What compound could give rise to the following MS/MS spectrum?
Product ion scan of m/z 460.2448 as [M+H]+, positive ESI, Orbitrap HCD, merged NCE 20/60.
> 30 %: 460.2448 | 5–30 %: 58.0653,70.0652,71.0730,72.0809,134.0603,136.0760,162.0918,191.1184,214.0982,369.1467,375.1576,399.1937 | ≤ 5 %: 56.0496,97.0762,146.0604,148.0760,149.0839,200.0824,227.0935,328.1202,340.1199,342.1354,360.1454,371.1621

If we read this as [M+H]+, the neutral should be 460.2448 - 1.0073 = 459.2375 Da.
Only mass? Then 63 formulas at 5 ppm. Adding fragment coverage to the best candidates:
C25H37N3OS2 -0.6 ppm, 98%
C20H29F4N7O +1.2 ppm, 90%
C24H33N3O6 +1.3 ppm, 82%
C25H29N7O2 -1.6 ppm, 95%
Parsimony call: C25H29N7O2 (-1.6 ppm, RDBE 15) beats C25H37N3OS2, which covers the fragments equally but needs more heteroatom kinds.
With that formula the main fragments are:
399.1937 C23H23N6O+, loss of C2H7NO
191.1184 C11H15N2O+, loss of C14H15N5O
162.0918 C10H12NO+, loss of C15H18N6O
136.0760 C8H10NO+, loss of C17H20N6O
134.0603 C8H8NO+, loss of C17H22N6O
72.0809 C4H10N+, loss of C21H20N6O2
71.0730 C4H9N+, loss of C21H21N6O2
70.0652 C4H8N+, loss of C21H22N6O2
58.0653 C3H8N+, loss of C22H22N6O2
What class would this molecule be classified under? Organoheterocyclic compounds > Diazinanes > Piperazines
The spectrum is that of ERK5-IN-1, C25H29N7O2, SMILES COc1cc(N2CCN(C)CC2)ccc1Nc1ncc2c(n1)N(C)c1ccccc1C(=O)N2C.
